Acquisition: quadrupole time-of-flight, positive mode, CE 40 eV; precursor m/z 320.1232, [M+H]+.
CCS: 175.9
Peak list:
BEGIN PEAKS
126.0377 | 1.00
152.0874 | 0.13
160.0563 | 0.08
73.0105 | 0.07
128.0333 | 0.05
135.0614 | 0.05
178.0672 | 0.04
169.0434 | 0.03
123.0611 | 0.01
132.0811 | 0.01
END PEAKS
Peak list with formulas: 178.0672 C10H9FNO+; 160.0563 C10H7FN+; 152.0874 C9H11FN+; 135.0614 C9H8F+; 126.0377 C6H8NS+. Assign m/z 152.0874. C9H11FN+. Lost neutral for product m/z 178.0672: C6H10N2S. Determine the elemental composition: C16H18FN3OS. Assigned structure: Cc1cnc(C(C)NC(=O)N2CCc3cc(F)ccc3C2)s1. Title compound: 6-fluoro-N-[1-(5-methyl-1,3-thiazol-2-yl)ethyl]-1,2,3,4-tetrahydroisoquinoline-2-carboxamide.
